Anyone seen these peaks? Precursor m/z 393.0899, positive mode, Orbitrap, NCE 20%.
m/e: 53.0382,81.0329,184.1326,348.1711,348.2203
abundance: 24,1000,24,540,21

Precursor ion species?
[M+H]+
Monoisotopic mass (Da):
392.0831
Possible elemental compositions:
C21H16N2O4S (-1.2 ppm), C17H19ClF2O6 (-3.1 ppm), C10H18F2N4O8S (+3.3 ppm); 102 CHNOPSFCl formulas within 5 ppm
Which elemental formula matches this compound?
C21H16N2O4S
Top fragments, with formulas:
81.0329 C5H5O+
Determine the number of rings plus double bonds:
15
Structure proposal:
COC(=O)c1ccc(C(=O)N(Cc2ccco2)c2nc3ccccc3s2)cc1
